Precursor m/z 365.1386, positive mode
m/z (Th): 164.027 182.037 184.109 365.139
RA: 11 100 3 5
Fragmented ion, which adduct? [M+H]+. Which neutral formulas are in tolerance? C17H21ClN4O3 (+3.0 ppm), C16H29O3PS2 (+4.8 ppm), C12H22Cl2N8O (+5.4 ppm), C12H27ClF2N4S2 (-5.6 ppm); 109 CHNOPSFCl formulas within 10 ppm. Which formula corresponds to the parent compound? C17H21ClN4O3. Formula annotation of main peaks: 182.037 C9H9ClNO+; 164.027 C9H7ClN+. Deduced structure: CCNc1ccc(Cl)cc1C(=O)N1CC(OC)CC1c1nc(C)no1. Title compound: 4-chloro-N-ethyl-2-[(2R,4S)-4-methoxy-2-(3-methyl-1,2,4-oxadiazol-5-yl)pyrrolidine-1-carbonyl]aniline. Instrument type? Bruker timsTOF Pro 2. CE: 20 eV. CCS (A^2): 181.8.
